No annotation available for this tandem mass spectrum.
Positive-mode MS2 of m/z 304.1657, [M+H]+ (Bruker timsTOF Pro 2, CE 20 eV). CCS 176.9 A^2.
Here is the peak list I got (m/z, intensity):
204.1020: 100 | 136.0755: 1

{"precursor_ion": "C16H22N3O3+", "formula": "C16H21N3O3", "rdbe": "8", "groups": "lactam; urea; benzene ring", "smiles": "c1cc2c(cc1C(C)NC(=O)NC1CC1)OC(CC)C(=O)N2"}
